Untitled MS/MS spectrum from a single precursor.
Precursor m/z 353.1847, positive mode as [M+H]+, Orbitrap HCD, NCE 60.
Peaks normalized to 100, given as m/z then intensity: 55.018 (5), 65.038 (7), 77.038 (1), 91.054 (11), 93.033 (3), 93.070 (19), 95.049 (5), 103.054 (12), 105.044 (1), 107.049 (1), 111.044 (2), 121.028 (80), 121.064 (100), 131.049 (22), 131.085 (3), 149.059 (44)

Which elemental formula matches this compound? C21H24N2O3
What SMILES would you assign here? CCOc1ccccc1C(=O)NCC(=O)NC1CC(c2ccccc2)C1
